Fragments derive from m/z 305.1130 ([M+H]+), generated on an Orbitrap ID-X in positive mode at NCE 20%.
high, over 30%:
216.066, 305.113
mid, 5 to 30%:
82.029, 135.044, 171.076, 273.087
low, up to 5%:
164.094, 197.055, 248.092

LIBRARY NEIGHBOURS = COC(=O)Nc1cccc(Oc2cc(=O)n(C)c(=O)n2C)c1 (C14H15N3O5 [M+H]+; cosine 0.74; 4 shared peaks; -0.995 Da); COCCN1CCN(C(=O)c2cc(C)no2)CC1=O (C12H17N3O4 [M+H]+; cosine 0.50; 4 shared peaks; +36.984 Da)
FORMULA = C15H16N2O5
PRECURSOR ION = C15H17N2O5+
FRAGMENTS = 273.087 C14H13N2O4+; 216.066 C12H10NO3+; 135.044 C8H7O2+
SMILES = COC(=O)c1cc(C)ccc1Oc1cc(=O)n(C)c(=O)n1C
